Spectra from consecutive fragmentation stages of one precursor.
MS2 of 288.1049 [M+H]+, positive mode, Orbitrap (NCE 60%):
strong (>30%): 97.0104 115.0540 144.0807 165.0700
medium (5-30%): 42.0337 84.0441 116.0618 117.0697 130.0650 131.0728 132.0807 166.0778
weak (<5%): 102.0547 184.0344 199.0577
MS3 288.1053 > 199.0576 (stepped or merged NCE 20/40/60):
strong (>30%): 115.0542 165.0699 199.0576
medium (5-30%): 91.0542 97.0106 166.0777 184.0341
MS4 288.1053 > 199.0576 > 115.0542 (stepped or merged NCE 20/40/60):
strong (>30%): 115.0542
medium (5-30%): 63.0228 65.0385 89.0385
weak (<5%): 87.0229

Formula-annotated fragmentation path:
C16H18NO2S+ -(C3H7NO2)-> C13H11S+ -(C4H4S)-> C9H7+
- Top-ranked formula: C16H17NO2S
- Structure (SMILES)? O=C(O)CCN1CCc2ccccc2C1c1cccs1
